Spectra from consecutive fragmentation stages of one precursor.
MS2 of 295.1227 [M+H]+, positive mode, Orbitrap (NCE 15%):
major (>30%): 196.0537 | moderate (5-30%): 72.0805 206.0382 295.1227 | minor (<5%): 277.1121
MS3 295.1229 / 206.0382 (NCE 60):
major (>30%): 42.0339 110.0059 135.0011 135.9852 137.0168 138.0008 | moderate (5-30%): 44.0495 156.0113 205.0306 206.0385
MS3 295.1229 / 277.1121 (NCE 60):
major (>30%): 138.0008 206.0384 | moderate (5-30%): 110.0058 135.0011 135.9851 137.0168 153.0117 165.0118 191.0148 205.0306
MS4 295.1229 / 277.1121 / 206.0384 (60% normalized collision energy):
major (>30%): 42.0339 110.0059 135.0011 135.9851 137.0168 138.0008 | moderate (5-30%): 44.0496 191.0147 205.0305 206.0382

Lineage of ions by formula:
C13H19N4O2S+, minus C4H11NO gives C9H8N3OS+
C13H19N4O2S+, minus H2O gives C13H17N4OS+, minus C4H9N gives C9H8N3OS+
Q: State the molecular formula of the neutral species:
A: C13H18N4O2S
Q: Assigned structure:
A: CCCC(N)C(=O)N(C)Cc1nc(=O)c2sccc2[nH]1
